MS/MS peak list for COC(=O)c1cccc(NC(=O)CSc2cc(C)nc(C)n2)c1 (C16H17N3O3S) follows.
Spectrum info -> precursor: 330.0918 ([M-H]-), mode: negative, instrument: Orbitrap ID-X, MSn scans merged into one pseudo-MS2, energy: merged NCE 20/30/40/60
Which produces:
330.0911 52 C16H16N3O3S-
256.1089 999
207.0114 32 C10H7O3S-
197.0956 515
196.0878 136
167.0169 75
153.0490 163 C7H9N2S-
147.9987 34 C8H4OS-
139.0333 302 C6H7N2S-
138.0255 37 C6H6N2S-
108.0039 75
90.0349 89 C6H4N-
